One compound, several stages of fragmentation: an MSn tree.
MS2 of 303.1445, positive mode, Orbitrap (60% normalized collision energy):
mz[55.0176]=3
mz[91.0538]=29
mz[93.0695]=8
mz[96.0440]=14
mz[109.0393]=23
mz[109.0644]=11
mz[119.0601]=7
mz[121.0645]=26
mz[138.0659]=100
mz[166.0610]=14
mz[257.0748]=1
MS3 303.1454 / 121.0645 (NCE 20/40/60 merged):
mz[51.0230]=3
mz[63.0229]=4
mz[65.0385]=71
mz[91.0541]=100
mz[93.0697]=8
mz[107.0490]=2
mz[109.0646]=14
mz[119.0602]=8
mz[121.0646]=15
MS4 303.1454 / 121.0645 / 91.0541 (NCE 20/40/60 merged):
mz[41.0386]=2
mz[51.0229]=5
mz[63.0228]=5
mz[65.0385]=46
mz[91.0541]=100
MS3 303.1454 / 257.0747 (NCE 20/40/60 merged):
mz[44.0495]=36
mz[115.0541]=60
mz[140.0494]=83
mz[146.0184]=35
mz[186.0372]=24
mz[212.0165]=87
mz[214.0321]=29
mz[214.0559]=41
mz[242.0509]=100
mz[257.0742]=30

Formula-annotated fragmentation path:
C15H19N4O3+, minus C7H10N4O2 gives C8H9O+, minus CH2O gives C7H7+
{"adduct": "[M+H]+", "formula": "C15H18N4O3", "name": "2-(2-AMINO-4-METHYL-6-OXO-1,6-DIHYDROPYRIMIDIN-1-YL)-N-[(2-METHOXYPHENYL)METHYL]ACETAMIDE", "smiles": "COc1ccccc1CNC(=O)Cn1c(N)nc(C)cc1=O"}
